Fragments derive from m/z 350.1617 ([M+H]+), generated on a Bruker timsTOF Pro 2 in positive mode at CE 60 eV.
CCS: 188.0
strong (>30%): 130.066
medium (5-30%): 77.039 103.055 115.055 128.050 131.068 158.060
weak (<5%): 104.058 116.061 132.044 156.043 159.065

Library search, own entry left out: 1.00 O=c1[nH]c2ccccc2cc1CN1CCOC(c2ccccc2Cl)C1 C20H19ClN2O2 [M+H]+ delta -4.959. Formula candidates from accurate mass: C19H19N5O2 (+1.6 ppm), C16H23ClF3N3 (+3.3 ppm), C15H27NO6S (-4.3 ppm); 55 CHNOPSFCl formulas within 10 ppm. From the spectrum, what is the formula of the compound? C19H19N5O2. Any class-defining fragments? 77.039 = phenyl. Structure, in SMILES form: O=C(c1cnccn1)N1CCN(Cc2cc3ccccc3[nH]c2=O)CC1.
